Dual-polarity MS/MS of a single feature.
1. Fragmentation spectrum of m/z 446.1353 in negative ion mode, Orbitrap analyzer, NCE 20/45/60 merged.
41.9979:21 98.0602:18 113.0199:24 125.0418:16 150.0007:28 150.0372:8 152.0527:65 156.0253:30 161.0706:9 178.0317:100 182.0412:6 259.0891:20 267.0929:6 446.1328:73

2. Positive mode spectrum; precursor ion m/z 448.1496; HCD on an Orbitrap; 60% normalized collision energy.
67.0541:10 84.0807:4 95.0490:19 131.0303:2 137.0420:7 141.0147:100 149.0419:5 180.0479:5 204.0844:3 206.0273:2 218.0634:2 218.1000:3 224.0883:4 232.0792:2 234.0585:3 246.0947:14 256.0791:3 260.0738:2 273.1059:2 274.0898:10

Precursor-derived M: 447.1426 from 446.1353 as [M-H]-; 447.1423 from 448.1496 as [M+H]+.
So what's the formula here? C22H23F2N3O3S
Note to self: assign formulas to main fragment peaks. from the [M+H]+ precursor, 274.0898 C15H16NO2S+, 246.0947 C14H16NOS+, 141.0147 C7H3F2O+, 95.0490 C6H7O+, 67.0541 C5H7+
Chemotaxonomic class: Benzene and substituted derivatives / Benzoyl derivatives
Top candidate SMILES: C(=O)(Nc1sc2c(c1C(N)=O)CCCC2)C1CCCN(C(=O)c2cc(F)cc(F)c2)C1
Structure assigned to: N-(3-carbamoyl-4,5,6,7-tetrahydro-1-benzothiophen-2-yl)-1-(3,5-difluorobenzoyl)piperidine-3-carboxamide
